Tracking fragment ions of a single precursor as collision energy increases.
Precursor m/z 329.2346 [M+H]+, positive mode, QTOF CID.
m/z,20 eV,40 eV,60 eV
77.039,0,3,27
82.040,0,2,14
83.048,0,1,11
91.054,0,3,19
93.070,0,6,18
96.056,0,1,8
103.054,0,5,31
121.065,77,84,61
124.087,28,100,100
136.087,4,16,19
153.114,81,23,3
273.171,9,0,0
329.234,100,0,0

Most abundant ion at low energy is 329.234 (C19H29N4O+); at high energy it is 124.087 (C6H10N3+).
Formula: C19H28N4O
Smiles: CC(NCc1nnc2n1CCCC2)c1ccc(OC(C)(C)C)cc1
